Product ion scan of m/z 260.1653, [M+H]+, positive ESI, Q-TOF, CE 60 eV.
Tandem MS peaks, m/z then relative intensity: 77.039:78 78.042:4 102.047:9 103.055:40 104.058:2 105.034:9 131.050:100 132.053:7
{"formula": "C16H21NO2", "groups": "secondary amine, benzene ring, furan", "smiles": "CC(C)OC1CC(NCc2cc3ccccc3o2)C1"}
